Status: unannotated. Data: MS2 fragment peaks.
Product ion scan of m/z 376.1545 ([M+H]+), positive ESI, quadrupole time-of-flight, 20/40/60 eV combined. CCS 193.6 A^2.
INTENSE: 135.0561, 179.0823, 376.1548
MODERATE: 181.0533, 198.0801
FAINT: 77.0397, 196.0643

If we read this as [M+H]+, the neutral should be 376.1545 - 1.0073 = 375.1472 Da.
Searched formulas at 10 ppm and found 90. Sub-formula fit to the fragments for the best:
C16H21N7O2S -1.4 ppm, 100%
C13H19F2N7O4 +1.5 ppm, 100%
C10H20F3N7O5 -1.5 ppm, 100%
C17H27Cl2N3O2 -2.2 ppm, 100%
C18H22ClN5O2 +2.7 ppm, 100%
Peak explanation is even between C18H22ClN5O2 and C16H21N7O2S. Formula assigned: C18H22ClN5O2 (+2.7 ppm, RDBE 10).
Which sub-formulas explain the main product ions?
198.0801 C9H13ClN3+, loss of C9H10N2O2
196.0643 C9H11ClN3+, loss of C9H12N2O2
181.0533 C9H10ClN2+, loss of C9H13N3O2
179.0823 C9H11N2O2+, loss of C9H12ClN3
135.0561 C7H7N2O+, loss of C11H16ClN3O
Annotation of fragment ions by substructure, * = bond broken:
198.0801 *N1CCC(c2ncc(Cl)cn2)CC1
196.0643 *N1CCC(c2ncc(Cl)cn2)CC1
181.0533 *CCC(CC*)c1ncc(Cl)cn1
179.0823 *C(=O)c1n[nH]c2c1CC(C)OC2C
Assigned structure CC1Cc2c(C(=O)N3CCC(c4ncc(Cl)cn4)CC3)n[nH]c2C(C)O1; molecular formula C18H22ClN5O2.
